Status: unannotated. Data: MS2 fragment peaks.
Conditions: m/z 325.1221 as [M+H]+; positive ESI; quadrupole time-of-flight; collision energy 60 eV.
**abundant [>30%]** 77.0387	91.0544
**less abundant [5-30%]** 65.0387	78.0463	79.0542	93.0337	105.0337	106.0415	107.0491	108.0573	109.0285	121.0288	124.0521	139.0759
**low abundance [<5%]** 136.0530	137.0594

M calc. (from [M+H]+): 325.1221 - 1.0073 = 324.1148 Da
Of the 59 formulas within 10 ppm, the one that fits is C15H20N2O4S (+1.4 ppm, RDBE 7).
Reading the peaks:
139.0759 C8H11O2+, loss of C7H10N2O2S
108.0573 C7H8O+, loss of C8H13N2O3S
107.0491 C7H7O+, loss of C8H14N2O3S
106.0415 C7H6O+, loss of C8H15N2O3S
105.0337 C7H5O+, loss of C8H16N2O3S
91.0544 C7H7+, loss of C8H14N2O4S
77.0387 C6H5+, loss of C9H16N2O4S; phenyl
Correct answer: c1cn(S(=O)(=O)c2cc(OC)c(C)cc2OC)c(C(C)C)n1 with formula C15H20N2O4S
